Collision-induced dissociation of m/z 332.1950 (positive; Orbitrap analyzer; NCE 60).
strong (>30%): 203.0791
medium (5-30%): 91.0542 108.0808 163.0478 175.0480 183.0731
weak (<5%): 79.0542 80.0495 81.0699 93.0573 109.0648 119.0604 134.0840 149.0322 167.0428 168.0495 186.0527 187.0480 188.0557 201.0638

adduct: [M+H]+
formula: C16H24F3N3O
smiles: CC1(C)CC(NCc2nc(C(F)(F)F)n3c2CCCC3)CCO1
